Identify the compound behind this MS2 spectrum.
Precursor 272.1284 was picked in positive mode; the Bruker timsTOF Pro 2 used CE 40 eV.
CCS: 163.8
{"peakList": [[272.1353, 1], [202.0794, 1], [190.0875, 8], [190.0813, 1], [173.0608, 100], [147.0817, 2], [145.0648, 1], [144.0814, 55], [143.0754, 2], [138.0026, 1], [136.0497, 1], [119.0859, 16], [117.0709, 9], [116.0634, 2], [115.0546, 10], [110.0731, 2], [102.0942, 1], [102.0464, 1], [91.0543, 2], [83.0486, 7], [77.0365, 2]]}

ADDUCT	[M+H-H2O]+
FORMULA	C16H19NO4
SMILES	Cc1c(C(=O)NC2CC(O)C(O)C2)oc2c(C)cccc12
